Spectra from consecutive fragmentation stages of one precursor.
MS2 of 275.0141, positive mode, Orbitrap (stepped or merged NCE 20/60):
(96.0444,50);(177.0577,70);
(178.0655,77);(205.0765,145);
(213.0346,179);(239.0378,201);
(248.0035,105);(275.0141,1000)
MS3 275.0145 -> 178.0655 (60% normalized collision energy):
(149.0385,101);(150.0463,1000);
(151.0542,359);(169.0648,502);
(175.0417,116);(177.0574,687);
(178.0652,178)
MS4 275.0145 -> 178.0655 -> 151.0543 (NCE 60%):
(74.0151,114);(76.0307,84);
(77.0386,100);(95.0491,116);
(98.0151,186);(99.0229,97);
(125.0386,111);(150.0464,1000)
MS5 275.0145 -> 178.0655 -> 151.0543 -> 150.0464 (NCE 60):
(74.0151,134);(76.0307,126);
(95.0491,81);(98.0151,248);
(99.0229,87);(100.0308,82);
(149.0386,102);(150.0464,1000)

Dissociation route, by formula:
C14H9Cl2N2+ -(CHCl2N)-> C13H8N+ -(CHN)-> C12H7+ -(H)-> C12H6+
Adduct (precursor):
[M+H]+
Formula:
C14H8Cl2N2
Best-matching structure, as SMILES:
N#CC(=Cc1cc(Cl)cc(Cl)c1)c1cccnc1
